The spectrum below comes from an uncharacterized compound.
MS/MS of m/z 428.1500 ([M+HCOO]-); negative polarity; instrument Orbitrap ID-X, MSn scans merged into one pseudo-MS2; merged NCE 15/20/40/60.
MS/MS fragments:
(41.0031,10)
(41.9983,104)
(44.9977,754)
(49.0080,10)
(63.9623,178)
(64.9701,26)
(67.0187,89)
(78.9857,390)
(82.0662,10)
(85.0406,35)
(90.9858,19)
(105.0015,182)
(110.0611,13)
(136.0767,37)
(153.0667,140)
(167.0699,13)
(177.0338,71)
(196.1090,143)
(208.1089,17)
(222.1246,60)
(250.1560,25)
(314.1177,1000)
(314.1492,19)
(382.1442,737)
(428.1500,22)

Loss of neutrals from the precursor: CH2O2 (formic acid from the adduct) to 382.1442
Neutral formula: C17H25N3O5S
Proposed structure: O=C(NCCN1CCS(=O)(=O)CC1)C1CCCCN1C(=O)c1ccco1
